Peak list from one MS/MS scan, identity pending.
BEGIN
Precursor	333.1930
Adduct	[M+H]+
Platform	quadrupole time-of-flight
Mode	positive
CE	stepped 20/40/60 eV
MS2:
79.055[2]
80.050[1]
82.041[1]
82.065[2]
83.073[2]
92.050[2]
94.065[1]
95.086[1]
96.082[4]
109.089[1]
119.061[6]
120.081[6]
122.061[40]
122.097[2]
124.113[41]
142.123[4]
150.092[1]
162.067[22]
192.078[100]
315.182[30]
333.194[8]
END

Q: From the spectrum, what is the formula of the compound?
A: C17H24N4O3
Q: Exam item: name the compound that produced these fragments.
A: 3-cyclopropyl-3-hydroxy-N-({5H,7H,8H-pyrano[4,3-d]pyrimidin-2-yl}methyl)piperidine-1-carboxamide
Q: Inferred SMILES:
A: C1OCCc2nc(CNC(=O)N3CCCC(O)(C4CC4)C3)ncc21
